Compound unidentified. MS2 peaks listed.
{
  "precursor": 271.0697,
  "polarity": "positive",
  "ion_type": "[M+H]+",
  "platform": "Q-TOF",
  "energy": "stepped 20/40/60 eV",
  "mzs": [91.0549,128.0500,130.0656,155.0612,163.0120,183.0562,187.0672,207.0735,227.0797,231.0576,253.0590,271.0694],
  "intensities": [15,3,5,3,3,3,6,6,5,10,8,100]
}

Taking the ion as [M+H]+, the neutral mass is 271.0697 - 1.0073 = 270.0624 Da.
formula_candidates=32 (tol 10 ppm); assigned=C12H9F3N2O2; error=+3.0 ppm; rdbe=8
Reading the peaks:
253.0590 C12H8F3N2O+, loss of water (H2O)
231.0576 C12H8FN2O2+, loss of F2H2
227.0797 C11H10F3N2+, loss of carbon dioxide (CO2)
187.0672 C11H8FN2+, loss of CH2F2O2
Substructures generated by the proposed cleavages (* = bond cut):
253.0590 *C(=O)c1cnn(-c2ccc(C)cc2)c1C(F)(F)F
227.0797 *c1cnn(-c2ccc(C)cc2)c1C(F)(F)F
In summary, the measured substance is Cc1ccc(-n2ncc(C(=O)O)c2C(F)(F)F)cc1, of composition C12H9F3N2O2.
